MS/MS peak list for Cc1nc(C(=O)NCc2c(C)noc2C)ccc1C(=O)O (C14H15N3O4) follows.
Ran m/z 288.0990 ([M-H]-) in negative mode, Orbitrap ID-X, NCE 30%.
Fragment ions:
STRONG: 135.056, 244.109. MEDIUM: 41.998.
